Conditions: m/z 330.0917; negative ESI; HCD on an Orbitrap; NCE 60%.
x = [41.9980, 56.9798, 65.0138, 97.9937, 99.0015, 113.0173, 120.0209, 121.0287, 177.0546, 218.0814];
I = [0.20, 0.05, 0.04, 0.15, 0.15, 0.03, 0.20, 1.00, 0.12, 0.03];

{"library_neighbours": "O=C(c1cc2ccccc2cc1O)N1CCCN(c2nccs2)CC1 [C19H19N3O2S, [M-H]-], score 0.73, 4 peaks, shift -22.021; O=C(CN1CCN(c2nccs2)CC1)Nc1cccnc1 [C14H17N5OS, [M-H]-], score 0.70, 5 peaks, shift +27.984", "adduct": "[M-H]-", "formula": "C16H17N3O3S", "diagnostic_ions": "41.9980 = cyanate", "groups": "ester; amide; methoxy; benzene ring; pyrrolidine; thiazole", "smiles": "COC(=O)c1ccc(C(=O)NC2CCN(c3nccs3)C2)cc1"}
